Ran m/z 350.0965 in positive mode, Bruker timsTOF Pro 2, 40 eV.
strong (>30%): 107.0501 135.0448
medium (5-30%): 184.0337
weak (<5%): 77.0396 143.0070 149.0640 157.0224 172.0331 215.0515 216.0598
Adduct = [M+H]+
Neutral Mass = 349.0881
Formula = C18H17ClFNO3
Rdbe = 10
Smiles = O=C(O)c1ccc(CN2CCOC(c3ccc(F)cc3Cl)C2)cc1
